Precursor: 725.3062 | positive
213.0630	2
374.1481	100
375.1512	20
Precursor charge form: [2M+Na]+
State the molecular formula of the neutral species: C20H21N3O3
Main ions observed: 374.1481 C20H21N3NaO3+
Structure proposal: CC(C(=O)O)N(Cc1ccccc1)C(=O)Cc1nn(C)c2ccccc12
Which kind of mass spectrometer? Bruker timsTOF Pro 2
Collision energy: 20 eV
CCS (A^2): 264.2
